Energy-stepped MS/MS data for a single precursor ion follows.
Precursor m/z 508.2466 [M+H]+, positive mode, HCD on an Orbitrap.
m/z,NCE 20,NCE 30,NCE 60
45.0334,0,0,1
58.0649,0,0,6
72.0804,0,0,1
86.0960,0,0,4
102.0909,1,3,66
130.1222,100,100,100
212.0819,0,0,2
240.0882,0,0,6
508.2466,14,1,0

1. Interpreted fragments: 130.1222 C7H16NO+; 102.0909 C5H12NO+
2. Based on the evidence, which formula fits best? C26H30FN7O3
3. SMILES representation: CCN(CCO)CCCOc1ccc2c(Nc3cc(CC(=O)Nc4cccc(F)c4)[nH]n3)ncnc2c1
4. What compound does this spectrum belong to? barasertib-HQPA
